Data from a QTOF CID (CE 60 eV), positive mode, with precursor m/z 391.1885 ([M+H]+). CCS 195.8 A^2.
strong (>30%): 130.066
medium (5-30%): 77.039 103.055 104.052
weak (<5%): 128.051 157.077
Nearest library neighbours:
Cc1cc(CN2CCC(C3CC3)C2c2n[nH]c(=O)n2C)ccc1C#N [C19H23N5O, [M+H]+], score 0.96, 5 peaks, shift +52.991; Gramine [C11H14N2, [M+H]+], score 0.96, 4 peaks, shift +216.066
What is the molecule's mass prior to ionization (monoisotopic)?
390.1804
Top-ranked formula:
C21H22N6O2
What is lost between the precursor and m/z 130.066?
C12H15N5O2
Calculate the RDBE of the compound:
14
Groups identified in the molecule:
methoxy; tertiary amine; nitrile; benzene ring; piperidine
Which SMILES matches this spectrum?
COC1(c2nc(-c3cnccn3)no2)CCN(Cc2ccc(C#N)cc2C)CC1
